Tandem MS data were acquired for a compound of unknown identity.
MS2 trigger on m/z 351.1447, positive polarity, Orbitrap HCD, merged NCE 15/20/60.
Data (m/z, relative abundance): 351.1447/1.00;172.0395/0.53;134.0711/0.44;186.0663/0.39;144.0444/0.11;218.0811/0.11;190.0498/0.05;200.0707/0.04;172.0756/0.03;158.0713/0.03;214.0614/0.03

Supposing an [M+H]+ ion, M works out to 351.1447 - 1.0073 = 350.1374 Da.
Candidates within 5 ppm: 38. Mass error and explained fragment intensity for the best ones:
C14H19ClN8O +1.1 ppm, 100%
C19H18N4O3 -1.3 ppm, 100%
C12H18N10OS -3.3 ppm, 100%
C16H19FN4O4 -4.6 ppm, 100%
Tie-break: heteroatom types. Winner C19H18N4O3 (-1.3 ppm, RDBE 13); runner-up C14H19ClN8O needs more element kinds.
Explained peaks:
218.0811 C12H12NO3+, loss of C7H7N3
200.0707 C12H10NO2+, loss of C7H9N3O
190.0498 C10H8NO3+, loss of C9H11N3
186.0663 C10H8N3O+, loss of C9H11NO2
172.0395 C10H6NO2+, loss of C9H13N3O
144.0444 C9H6NO+, loss of C10H13N3O2
134.0711 C7H8N3+, loss of C12H11NO3
Bond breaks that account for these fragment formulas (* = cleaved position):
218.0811 *C(=O)CC(*)C(=O)Nc1ccccc1OCC
186.0663 *C1CC(=O)n2c(nc3ccccc32)N1
134.0711 *Nc1nc2ccccc2n1*
Our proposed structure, CCOc1ccccc1NC(=O)C1CC(=O)n2c(nc3ccccc32)N1, matches the formula C19H18N4O3.
